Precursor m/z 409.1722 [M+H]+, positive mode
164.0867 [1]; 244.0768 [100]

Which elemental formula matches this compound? C24H22F2N2O2
Annotated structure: NC(=O)c1ccc(Oc2ccc(CN3CCCC3c3cccc(F)c3)cc2)c(F)c1
MS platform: Orbitrap ID-X
Collision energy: NCE 30
